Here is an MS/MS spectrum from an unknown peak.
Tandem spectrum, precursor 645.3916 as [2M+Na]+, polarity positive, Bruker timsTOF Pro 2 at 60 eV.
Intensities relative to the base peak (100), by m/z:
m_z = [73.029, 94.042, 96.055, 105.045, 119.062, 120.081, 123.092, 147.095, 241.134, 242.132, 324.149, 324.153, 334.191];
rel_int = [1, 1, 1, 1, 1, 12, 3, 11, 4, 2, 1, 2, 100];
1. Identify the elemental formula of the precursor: C32H52F2N6NaO4+
2. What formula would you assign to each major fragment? 241.134 C15H17N2O+
3. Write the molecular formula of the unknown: C16H26FN3O2
4. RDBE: 5
5. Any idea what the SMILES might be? CC(C)C(NC(=O)c1cnn(CCF)c1)C1(CO)CCCC1
6. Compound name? 1-(2-fluoroethyl)-N-{1-[1-(hydroxymethyl)cyclopentyl]-2-methylpropyl}-1H-pyrazole-4-carboxamide
